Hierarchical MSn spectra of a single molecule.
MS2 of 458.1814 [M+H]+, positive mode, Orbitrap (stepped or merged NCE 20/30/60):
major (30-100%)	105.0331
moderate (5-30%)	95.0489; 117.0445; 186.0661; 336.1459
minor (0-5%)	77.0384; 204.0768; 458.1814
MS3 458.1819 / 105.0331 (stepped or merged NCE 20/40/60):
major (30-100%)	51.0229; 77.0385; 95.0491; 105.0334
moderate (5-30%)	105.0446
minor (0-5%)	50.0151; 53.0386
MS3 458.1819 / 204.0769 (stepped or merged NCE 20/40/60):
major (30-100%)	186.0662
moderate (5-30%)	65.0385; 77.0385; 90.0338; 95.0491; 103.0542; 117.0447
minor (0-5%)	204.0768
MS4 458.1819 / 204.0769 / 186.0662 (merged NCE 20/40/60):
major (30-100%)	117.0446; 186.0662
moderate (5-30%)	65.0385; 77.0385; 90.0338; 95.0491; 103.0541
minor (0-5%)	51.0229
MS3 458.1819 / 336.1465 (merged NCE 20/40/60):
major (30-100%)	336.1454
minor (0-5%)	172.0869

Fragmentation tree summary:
C25H24N5O4+, minus C18H19N5O3 gives C7H5O+
C25H24N5O4+, minus C7H6O2 gives C18H18N5O2+
Formula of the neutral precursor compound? C25H23N5O4
Annotation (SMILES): COc1cc(NC(=O)c2nn(-c3ccccc3)nc2C)c(OC)cc1NC(=O)c1ccccc1
